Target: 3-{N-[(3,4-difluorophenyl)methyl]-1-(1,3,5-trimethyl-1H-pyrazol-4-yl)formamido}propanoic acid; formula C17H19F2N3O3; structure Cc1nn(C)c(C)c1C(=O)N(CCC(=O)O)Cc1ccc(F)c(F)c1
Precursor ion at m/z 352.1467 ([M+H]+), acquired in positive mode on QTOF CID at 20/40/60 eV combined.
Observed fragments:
101.0203/0.04
107.0298/0.03
111.0923/0.12
127.0362/1.00
137.0718/0.55
237.1204/0.04
352.1473/0.83
Collision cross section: 180.0
